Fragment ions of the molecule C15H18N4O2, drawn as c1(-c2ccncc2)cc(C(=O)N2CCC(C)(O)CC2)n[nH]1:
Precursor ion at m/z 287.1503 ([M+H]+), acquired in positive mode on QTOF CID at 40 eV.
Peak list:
mz,intensity
89.039,15
98.097,6
116.050,100
144.045,36
172.051,90
